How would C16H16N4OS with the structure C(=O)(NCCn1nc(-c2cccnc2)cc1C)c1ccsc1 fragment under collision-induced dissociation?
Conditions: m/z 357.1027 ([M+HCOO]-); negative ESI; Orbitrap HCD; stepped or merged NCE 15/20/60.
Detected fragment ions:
311.097 57 C16H15N4OS-
158.072 64
44.998 100
